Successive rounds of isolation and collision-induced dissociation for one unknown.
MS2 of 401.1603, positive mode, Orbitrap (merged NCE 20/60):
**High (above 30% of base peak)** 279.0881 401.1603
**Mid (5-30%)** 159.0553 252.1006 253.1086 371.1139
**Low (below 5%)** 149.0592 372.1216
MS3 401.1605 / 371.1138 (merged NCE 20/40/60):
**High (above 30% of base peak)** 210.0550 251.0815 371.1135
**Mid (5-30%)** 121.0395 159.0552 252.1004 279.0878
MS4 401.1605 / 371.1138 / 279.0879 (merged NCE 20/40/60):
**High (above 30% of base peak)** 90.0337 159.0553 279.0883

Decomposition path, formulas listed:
C23H21N4O3+, minus C2H6 gives C21H15N4O3+, minus C6H4O gives C15H11N4O2+
adduct: [M+H]+
formula: C23H20N4O3
smiles: CCOc1ccccc1C(=O)Nc1ccc(-n2c(C)nc3ncccc3c2=O)cc1
